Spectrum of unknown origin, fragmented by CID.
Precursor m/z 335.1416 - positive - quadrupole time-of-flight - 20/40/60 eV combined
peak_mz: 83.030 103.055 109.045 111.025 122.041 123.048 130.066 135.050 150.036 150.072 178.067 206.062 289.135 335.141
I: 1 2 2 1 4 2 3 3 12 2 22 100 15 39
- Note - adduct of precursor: [M+H]+
- Anyone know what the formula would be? C17H19FN2O4
- Identify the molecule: 1-[2-fluoro-5-(2-oxopyrrolidin-1-yl)benzoyl]-3-methylpyrrolidine-3-carboxylic acid
- Elucidated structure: O=C(O)C1(C)CCN(C(=O)c2cc(N3CCCC3=O)ccc2F)C1
